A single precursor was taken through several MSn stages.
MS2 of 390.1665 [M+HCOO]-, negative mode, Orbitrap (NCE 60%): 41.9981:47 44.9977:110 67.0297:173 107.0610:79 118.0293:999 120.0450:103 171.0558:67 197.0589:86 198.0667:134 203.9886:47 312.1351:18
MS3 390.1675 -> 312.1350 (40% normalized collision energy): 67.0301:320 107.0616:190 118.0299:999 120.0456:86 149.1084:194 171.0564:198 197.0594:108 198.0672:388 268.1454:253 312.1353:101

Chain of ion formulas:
C19H24N3O6- -(C2H6O3)-> C17H18N3O3-
Q: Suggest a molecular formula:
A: C18H23N3O4
Q: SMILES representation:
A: CCC(CC)n1nccc1C(=O)NC(C(=O)OC)c1cccc(O)c1
